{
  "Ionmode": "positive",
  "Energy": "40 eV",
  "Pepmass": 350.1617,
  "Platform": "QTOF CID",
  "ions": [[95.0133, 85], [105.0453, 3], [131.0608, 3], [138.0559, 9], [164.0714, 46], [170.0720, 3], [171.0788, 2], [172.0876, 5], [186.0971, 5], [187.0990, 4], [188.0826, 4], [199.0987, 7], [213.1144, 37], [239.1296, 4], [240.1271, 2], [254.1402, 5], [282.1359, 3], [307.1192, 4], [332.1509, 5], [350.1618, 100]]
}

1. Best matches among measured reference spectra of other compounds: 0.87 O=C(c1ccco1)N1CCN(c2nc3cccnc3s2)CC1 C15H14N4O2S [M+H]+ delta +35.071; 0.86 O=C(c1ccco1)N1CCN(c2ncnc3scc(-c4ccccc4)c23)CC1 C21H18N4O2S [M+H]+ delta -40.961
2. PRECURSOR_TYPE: [M+H]+
3. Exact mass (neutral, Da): 349.1539
4. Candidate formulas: C14H22F3N5S (-1.1 ppm), C19H19N5O2 (+1.6 ppm), C9H25FN5O6P (+5.1 ppm); 55 CHNOPSFCl formulas within 10 ppm
5. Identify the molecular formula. C19H19N5O2
6. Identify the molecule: 4-[4-(furan-2-carbonyl)piperazin-1-yl]-6-methyl-2-(pyridin-4-yl)pyrimidine
7. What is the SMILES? Cc1cc(N2CCN(C(=O)c3ccco3)CC2)nc(-c2ccncc2)n1
